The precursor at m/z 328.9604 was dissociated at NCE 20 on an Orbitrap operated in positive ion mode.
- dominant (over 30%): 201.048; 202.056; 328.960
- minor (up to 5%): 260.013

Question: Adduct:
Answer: [M+H]+
Question: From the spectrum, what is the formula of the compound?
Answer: C11H9IN2S
Question: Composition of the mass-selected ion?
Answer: C11H10IN2S+
Question: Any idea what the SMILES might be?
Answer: Cc1ccc(Sc2ncccc2I)nc1
